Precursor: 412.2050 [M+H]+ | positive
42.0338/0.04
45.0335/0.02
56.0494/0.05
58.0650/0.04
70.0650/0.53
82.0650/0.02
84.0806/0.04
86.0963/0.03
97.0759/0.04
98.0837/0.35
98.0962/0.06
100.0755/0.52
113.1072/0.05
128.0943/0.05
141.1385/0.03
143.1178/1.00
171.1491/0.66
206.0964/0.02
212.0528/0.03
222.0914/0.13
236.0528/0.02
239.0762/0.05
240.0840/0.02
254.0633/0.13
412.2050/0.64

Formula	C23H29N3O2S
Fragments	171.1491 C9H19N2O+; 143.1178 C7H15N2O+; 70.0650 C4H8N+
Smiles	CC(=O)c1ccc2c(c1)N(CCCN1CCN(CCO)CC1)c1ccccc1S2
Name	Acetophenazine
Instrument	Orbitrap ID-X
Collision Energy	merged NCE 20/45/60
